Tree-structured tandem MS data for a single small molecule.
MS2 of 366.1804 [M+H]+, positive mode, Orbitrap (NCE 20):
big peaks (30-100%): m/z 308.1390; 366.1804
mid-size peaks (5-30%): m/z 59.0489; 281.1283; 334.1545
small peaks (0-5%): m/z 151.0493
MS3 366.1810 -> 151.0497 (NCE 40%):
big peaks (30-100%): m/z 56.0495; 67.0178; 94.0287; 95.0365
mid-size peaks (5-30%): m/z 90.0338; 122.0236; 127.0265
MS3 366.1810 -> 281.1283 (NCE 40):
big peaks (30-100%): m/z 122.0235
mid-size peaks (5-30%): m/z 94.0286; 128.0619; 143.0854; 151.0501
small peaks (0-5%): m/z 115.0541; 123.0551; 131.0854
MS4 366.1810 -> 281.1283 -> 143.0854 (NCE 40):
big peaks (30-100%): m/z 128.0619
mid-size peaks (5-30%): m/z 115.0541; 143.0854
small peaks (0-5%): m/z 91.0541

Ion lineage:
C21H24N3O3+ -(C14H17NO)-> C7H7N2O2+
C21H24N3O3+ -(C4H7NO)-> C17H17N2O2+ -(C6H6N2O2)-> C11H11+
Which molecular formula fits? C21H23N3O3
Any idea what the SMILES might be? COCCOc1cc(C(=O)N2CCC(C#N)(c3ccccc3)CC2)ccn1
Substance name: 1-[2-(2-methoxyethoxy)pyridine-4-carbonyl]-4-phenylpiperidine-4-carbonitrile
